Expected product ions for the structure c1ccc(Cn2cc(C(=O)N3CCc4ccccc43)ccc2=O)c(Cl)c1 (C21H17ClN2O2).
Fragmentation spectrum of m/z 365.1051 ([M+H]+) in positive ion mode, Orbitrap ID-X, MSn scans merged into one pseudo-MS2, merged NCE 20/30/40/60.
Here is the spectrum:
365.105;37% = C21H18ClN2O2+
246.031;11% = C13H9ClNO2+
244.089;10%
125.015;100% = C7H6Cl+
98.999;16%
90.046;14% = C7H6+
89.038;27% = C7H5+
63.023;11%
